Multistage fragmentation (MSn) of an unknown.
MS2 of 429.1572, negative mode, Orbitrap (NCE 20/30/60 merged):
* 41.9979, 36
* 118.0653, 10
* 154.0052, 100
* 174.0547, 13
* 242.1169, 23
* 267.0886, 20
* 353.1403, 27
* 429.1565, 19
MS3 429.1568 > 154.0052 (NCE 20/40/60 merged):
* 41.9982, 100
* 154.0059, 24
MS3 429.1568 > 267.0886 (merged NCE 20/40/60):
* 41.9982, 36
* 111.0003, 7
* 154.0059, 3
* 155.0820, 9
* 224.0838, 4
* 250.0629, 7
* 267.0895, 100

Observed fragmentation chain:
C23H26ClN2O4- -(C10H10O2)-> C13H16ClN2O2-
Question: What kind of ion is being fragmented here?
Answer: [M-H]-
Question: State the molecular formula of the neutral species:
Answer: C23H27ClN2O4
Question: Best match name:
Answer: methyl N-((4-chlorophenyl)carbonyl)leucylphenylalaninate
Question: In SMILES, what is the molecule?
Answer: c1cccc(CC(NC(=O)C(CC(C)C)NC(=O)c2ccc(Cl)cc2)C(=O)OC)c1
